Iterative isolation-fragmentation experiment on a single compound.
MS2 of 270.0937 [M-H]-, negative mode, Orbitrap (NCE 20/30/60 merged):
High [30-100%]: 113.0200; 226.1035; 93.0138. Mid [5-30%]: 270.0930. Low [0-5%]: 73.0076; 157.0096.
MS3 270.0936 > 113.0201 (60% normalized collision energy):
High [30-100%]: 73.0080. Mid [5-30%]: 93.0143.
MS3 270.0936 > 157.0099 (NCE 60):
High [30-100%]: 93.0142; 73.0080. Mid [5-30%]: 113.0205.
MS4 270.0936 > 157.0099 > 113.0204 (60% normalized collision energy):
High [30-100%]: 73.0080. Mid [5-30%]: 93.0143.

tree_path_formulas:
C13H14F2NO3- -(C7H11NO3)-> C6H3F2-
Formula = C13H15F2NO3
Name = 2-[(3,4-DIFLUOROPHENYL)FORMAMIDO]-4-METHYLPENTANOIC ACID
Smiles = CC(C)CC(NC(=O)c1ccc(F)c(F)c1)C(=O)O
